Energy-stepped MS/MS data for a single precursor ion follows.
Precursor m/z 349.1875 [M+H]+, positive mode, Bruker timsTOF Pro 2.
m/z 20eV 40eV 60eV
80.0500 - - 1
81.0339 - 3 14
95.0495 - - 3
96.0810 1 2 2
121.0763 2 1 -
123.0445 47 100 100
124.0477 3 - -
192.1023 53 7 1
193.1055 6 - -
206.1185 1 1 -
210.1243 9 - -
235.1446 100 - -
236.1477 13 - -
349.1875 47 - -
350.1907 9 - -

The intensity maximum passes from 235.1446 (C13H19N2O2+) at low energy to 123.0445 (C7H7O2+) at high energy.
- Major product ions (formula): 235.1446 C13H19N2O2+, 192.1023 C11H14NO2+, 123.0445 C7H7O2+, 81.0339 C5H5O+
- What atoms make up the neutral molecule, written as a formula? C17H24N4O4
- Any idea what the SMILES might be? COCc1nc(CN2CCC(NC(=O)c3cc(C)oc3C)CC2)no1
